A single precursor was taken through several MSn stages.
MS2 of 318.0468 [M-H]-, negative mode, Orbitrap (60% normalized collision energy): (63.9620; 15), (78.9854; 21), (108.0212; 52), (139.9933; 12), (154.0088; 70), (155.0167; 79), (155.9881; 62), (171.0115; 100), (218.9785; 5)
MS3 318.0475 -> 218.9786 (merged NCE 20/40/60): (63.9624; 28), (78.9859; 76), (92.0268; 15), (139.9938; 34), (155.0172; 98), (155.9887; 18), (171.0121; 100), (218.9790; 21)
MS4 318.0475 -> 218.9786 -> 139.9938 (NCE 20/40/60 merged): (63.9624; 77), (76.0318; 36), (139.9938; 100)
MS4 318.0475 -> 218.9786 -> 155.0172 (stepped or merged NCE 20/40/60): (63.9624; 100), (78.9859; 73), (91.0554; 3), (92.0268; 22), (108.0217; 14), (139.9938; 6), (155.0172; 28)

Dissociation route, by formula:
C12H16NO5S2- -(C5H9NO)-> C7H7O4S2- -(CH3O2S)-> C6H4O2S-
C12H16NO5S2- -(C5H9NO)-> C7H7O4S2- -(O2S)-> C7H7O2S-
Question: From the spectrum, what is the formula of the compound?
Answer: C12H17NO5S2
Question: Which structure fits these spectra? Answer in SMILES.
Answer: CS(=O)(=O)c1ccc(S(=O)(=O)NC2(CO)CCC2)cc1
